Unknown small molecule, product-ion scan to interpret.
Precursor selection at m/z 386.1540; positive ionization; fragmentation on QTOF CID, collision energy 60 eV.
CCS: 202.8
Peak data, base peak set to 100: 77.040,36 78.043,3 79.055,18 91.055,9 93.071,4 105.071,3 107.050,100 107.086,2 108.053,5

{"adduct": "[M+H]+", "neutral_mass": "385.1460", "precursor_ion": "C20H24N3O3S+", "fragments": "107.050 C7H7O+, 79.055 C6H7+, 77.040 C6H5+", "diagnostic_ions": "91.055 = benzyl/tropylium; 77.040 = phenyl", "formula": "C20H23N3O3S", "rdbe": "11", "groups": "aniline nitrogen, benzene ring, pyrimidine", "smiles": "CC(C)COc1cccc(CNc2ncnc3ccc(S(C)(=O)=O)cc23)c1"}
